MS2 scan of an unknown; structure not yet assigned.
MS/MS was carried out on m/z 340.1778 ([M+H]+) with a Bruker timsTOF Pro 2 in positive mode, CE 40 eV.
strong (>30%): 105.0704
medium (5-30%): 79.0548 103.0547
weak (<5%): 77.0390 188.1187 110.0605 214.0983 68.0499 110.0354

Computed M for [M+H]+: 340.1778 - 1.0073 = 339.1705
Accurate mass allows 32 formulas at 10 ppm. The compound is C18H21N5O2 (+2.9 ppm, 11 rings plus double bonds).
Can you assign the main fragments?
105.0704 C8H9+, loss of C10H13N5O2
103.0547 C8H7+, loss of C10H15N5O2
79.0548 C6H7+, loss of C12H15N5O2
77.0390 C6H5+, loss of C12H17N5O2; phenyl
Fragment-to-structure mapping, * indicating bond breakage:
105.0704 *CCc1ccccc1
103.0547 *CCc1ccccc1
79.0548 *c1ccccc1
77.0390 *c1ccccc1
The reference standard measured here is 3-[(3,5-dimethyl-1,2-oxazol-4-yl)methyl]-1-[1-(2-phenylethyl)-1H-pyrazol-5-yl]urea, C18H21N5O2, Cc1noc(C)c1CNC(=O)Nc1ccnn1CCc1ccccc1.
